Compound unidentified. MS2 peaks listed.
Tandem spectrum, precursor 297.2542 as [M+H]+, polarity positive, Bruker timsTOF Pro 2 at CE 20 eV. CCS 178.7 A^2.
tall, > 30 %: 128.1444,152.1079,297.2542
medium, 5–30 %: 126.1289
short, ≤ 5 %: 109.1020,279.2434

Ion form [M+H]+; neutral M computed as 297.2542 - 1.0073 = 296.2469.
Of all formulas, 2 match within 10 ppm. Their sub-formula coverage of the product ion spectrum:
C17H32N2O2 +1.8 ppm, 98%
C10H29FN8O +7.0 ppm, 30%
Going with C17H32N2O2 here - most fragments fit it, +1.8 ppm off, RDBE 3.
Going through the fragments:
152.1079 C9H14NO+, loss of C8H19NO
128.1444 C8H18N+, loss of C9H15NO2
126.1289 C8H16N+, loss of C9H17NO2
The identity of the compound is CC(C)CC(CCO)CNC(=O)N1CCC2CCCCC21, formula C17H32N2O2.
Remember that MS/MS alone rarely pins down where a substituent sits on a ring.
